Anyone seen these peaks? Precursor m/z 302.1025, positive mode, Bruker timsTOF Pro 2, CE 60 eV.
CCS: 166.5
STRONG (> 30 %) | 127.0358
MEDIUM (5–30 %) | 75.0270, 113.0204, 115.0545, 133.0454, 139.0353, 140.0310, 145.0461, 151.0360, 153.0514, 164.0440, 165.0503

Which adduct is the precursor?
[M+H]+
What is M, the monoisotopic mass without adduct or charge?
301.0948
What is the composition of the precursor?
C14H18F2NO2S+
Annotate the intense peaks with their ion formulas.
165.0503 C10H7F2+, 164.0440 C10H6F2+, 153.0514 C9H7F2+, 145.0461 C7H7F2O+, 140.0310 C7H4F2N+, 133.0454 C9H6F+, 127.0358 C7H5F2+, 75.0270 C3H7S+
Annotation, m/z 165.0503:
C10H7F2+
Elemental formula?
C14H17F2NO2S
In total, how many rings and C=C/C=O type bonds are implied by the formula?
6
Which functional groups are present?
amide; thioether; benzene ring; aryl fluoride
Molecular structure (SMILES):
CSCCC(=O)NC1CCOC1c1ccc(F)c(F)c1
Putative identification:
rac-N-[(2R,3S)-2-(3,4-difluorophenyl)oxolan-3-yl]-3-(methylsulfanyl)propanamide
